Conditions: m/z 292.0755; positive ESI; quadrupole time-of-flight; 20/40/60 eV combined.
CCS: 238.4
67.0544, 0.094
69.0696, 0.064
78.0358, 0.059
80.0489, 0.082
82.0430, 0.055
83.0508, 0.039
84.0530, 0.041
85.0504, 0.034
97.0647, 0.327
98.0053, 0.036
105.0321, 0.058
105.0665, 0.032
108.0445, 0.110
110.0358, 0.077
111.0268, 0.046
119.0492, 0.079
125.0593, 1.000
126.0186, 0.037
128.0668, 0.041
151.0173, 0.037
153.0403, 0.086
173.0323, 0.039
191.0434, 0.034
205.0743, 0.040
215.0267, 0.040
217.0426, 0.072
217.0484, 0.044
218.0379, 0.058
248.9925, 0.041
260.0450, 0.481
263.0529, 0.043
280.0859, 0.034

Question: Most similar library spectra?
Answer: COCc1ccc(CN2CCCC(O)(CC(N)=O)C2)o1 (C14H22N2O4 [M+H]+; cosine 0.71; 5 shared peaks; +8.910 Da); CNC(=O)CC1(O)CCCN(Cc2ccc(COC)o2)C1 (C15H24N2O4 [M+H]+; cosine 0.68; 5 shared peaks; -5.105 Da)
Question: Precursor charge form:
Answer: [M+H]+
Question: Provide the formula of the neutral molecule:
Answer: C13H13N3O3S
Question: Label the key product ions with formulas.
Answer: 218.0379 C10H8N3OS+; 125.0593 C7H9O2+; 108.0445 C6H6NO+; 105.0321 C7H5O+; 97.0647 C6H9O+; 80.0489 C5H6N+; 69.0696 C5H9+; 67.0544 C5H7+
Question: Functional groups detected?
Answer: methoxy, furan, thiophene
Question: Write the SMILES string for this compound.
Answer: COCc1ccc(CNc2nnc(-c3cccs3)o2)o1
